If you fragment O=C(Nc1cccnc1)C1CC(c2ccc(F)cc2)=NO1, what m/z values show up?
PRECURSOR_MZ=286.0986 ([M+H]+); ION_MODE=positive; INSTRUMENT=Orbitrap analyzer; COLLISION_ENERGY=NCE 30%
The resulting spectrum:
- m/z = 149.0709, abundance = 100, ion = C8H9N2O+
- m/z = 268.0881, abundance = 19, ion = C15H11FN3O+
- m/z = 95.0603, abundance = 16, ion = C5H7N2+
- m/z = 192.0455, abundance = 12, ion = C10H7FNO2+
- m/z = 286.0988, abundance = 12, ion = C15H13FN3O2+
- m/z = 151.0502, abundance = 10, ion = C7H7N2O2+
- m/z = 240.0932, abundance = 3, ion = C14H11FN3+
- m/z = 164.0506, abundance = 2, ion = C9H7FNO+
- m/z = 121.0396, abundance = 2, ion = C6H5N2O+
